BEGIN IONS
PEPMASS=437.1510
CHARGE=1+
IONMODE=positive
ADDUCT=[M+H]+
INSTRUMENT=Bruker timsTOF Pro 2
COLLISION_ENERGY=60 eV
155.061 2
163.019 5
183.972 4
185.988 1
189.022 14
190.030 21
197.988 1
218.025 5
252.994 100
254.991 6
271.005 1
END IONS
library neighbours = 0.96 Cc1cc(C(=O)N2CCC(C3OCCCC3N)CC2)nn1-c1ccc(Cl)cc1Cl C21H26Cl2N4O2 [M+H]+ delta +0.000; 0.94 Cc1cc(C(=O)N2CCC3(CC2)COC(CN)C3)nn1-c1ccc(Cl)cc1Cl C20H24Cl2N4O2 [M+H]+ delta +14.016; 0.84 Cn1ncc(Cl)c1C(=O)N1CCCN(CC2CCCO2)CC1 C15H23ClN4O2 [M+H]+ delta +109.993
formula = C21H26Cl2N4O2
fragments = 252.994 C11H7Cl2N2O+
smiles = Cc1cc(C(=O)N2CCC(C3OCCCC3N)CC2)nn1-c1ccc(Cl)c(Cl)c1
